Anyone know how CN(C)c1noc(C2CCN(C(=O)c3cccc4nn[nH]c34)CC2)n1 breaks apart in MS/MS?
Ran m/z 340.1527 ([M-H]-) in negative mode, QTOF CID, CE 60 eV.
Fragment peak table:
strong (>30%): 117.0332 118.0410 [C6H4N3-] 150.0674 [C7H8N3O-]
medium (5-30%): 89.0276 90.0350 [C6H4N-] 95.0255 [C4H3N2O-] 122.0364 [C5H4N3O-] 131.0487
Collision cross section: 189.2
